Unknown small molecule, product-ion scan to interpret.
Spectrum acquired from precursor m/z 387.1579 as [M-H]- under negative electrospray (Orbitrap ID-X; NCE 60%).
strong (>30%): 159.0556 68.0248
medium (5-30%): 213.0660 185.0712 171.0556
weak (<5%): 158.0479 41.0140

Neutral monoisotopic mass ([M-H]-): 387.1579 + 1.0073 = 388.1652 Da
formula_candidates=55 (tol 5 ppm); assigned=C21H20N6O2; error=+1.0 ppm; rdbe=15
Given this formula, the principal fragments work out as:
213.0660 C12H9N2O2-, loss of C9H10N4
185.0712 C11H9N2O-, loss of C10H10N4O
171.0556 C10H7N2O-, loss of C11H12N4O
68.0248 C2H2N3-, loss of C19H17N3O2
Structural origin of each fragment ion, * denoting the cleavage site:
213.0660 *C(=O)CCCc1nc(=O)c2ccccc2[nH]1
185.0712 *CCCc1nc(=O)c2ccccc2[nH]1
171.0556 *CCc1nc(=O)c2ccccc2[nH]1
68.0248 *n1cncn1
Candidate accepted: O=C(CCCc1nc(=O)c2ccccc2[nH]1)Nc1ccc(Cn2cncn2)cc1, C21H20N6O2.
